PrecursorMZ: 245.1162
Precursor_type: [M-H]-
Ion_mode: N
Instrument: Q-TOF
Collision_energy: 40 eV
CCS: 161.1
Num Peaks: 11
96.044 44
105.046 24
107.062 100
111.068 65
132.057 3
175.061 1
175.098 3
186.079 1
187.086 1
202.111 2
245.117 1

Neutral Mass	246.1229
Candidate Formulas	C11H14N6O (+2.3 ppm), C10H18F4O2 (-3.3 ppm), C6H14F4N6 (+7.6 ppm); 12 CHNOPSFCl formulas within 10 ppm
Formula	C11H14N6O
Fragments	132.057 C7H6N3-; 111.068 C4H7N4-; 107.062 C6H7N2-; 105.046 C6H5N2-
Smiles	Cc1nc(NC(=O)c2n[nH]c3c2CCC3)n(C)n1
